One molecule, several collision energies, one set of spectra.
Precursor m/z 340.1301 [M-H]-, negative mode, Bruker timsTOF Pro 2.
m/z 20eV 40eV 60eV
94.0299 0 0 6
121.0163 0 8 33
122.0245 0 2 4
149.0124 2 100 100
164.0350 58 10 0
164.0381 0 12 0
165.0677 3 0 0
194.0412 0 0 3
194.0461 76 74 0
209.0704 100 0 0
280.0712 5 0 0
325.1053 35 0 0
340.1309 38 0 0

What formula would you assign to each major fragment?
325.1053 C17H15N3O4-; 209.0704 C13H9N2O-; 194.0461 C9H8NO4-; 164.0350 C8H6NO3-
What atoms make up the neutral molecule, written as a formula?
C18H19N3O4
Elucidated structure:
COCC(=O)Nc1ccc(OC)c(OCc2cn3ccccc3n2)c1
